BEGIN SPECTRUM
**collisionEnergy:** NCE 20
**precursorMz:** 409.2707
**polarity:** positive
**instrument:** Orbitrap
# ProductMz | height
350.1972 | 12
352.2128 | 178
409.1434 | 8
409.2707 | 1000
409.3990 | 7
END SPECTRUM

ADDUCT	[M+H]+
CANDIDATE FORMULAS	C19H37FN2O6 (-0.3 ppm), C23H32N6O (-0.8 ppm), C28H34F2 (+1.4 ppm); 23 CHNOPSFCl formulas within 5 ppm
FORMULA	C23H32N6O
PRECURSOR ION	C23H33N6O+
FRAGMENTS	352.2128 C20H26N5O+
SMILES	CC(NC(=O)C1CCN(c2cncnc2N2CCN(C)CC2)CC1)c1ccccc1
